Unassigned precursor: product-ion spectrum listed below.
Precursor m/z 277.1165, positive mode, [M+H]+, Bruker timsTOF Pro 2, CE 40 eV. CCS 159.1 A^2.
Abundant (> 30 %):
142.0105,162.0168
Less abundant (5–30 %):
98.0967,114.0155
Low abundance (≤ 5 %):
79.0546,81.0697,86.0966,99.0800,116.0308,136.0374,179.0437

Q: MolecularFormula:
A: C12H15F3N2O2
Q: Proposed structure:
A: CCC1(CNC(=O)c2ccc(C(F)(F)F)[nH]2)COC1
Q: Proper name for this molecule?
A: N-[(3-ethyloxetan-3-yl)methyl]-5-(trifluoromethyl)-1H-pyrrole-2-carboxamide
